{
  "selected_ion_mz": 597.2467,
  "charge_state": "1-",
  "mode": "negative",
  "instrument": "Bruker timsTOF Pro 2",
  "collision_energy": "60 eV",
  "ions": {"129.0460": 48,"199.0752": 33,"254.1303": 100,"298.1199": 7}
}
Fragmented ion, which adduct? [2M-H]-. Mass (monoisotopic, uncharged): 299.1270. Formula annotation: C16H17N3O3. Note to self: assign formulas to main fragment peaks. 298.1199 C16H16N3O3-, 254.1303 C15H16N3O-, 129.0460 C8H5N2-. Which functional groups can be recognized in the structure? carboxylic acid; amide; benzene ring; piperidine. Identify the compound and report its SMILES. CC1CCC(C(=O)O)CN1C(=O)c1ccc2nccnc2c1.
